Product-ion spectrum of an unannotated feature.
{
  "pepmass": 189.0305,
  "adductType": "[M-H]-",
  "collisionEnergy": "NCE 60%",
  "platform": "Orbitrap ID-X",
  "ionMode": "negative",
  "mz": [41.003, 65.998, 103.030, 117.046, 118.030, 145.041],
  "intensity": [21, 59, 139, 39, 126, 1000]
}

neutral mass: 190.0378
fragments: 145.041 C8H5N2O-, 117.046 C7H5N2-
formula: C9H6N2O3
rdbe: 8
groups: carboxylic acid, pyridine
name: 4-HYDROXY-1,6-NAPHTHYRIDINE-3-CARBOXYLIC ACID
smiles: c1cncc2c(=O)c(C(=O)O)c[nH]c12
